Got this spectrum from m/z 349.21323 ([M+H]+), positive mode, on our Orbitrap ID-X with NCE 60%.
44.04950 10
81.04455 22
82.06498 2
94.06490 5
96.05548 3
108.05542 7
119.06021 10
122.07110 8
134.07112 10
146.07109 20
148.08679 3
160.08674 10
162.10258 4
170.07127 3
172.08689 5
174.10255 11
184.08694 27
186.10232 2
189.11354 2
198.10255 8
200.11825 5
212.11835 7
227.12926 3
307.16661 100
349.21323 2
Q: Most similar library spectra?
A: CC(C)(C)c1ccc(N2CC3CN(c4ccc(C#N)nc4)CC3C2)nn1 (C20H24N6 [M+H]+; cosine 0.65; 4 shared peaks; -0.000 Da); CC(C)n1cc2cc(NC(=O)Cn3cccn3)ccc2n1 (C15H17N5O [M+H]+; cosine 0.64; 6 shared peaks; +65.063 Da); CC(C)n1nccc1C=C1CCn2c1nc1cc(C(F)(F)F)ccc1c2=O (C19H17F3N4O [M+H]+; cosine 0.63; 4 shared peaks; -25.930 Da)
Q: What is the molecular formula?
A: C20H24N6
Q: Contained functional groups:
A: benzene ring; pyrrolidine; imidazole; pyrimidine
Q: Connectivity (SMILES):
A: CC(C)n1c(N2CC3CN(c4ccncn4)CC3C2)nc2ccccc21
